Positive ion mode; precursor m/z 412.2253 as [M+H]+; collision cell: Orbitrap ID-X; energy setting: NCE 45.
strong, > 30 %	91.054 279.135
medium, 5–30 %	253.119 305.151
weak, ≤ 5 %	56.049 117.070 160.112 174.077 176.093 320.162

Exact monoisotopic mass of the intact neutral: 411.2171. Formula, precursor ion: C24H26N7+. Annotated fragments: 305.151 C17H17N6+; 279.135 C15H15N6+; 253.119 C13H13N6+; 174.077 C8H8N5+; 117.070 C9H9+; 91.054 C7H7+. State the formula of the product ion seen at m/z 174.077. C8H8N5+. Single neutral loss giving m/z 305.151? C7H9N. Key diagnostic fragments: 91.054 = benzyl/tropylium. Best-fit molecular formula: C24H25N7. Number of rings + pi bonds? 16. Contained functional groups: tertiary amine; aniline nitrogen; benzene ring; piperazine; pyrimidine. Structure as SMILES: c1ccc(CNc2nc(N3CCN(Cc4ccccc4)CC3)nc3nccnc23)cc1. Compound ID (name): N-benzyl-2-(4-benzylpiperazin-1-yl)pteridin-4-amine.
